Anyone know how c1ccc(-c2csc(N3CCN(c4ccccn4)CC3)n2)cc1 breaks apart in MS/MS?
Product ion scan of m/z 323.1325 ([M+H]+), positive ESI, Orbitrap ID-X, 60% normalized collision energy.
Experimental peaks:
78.0334: 6
91.0538: 7
94.0647: 5
96.0439: 20
105.0443: 3
119.0600: 5
121.0756: 100
132.0678: 6
135.0259: 14
147.0914: 44
176.0528: 4
203.0637: 32
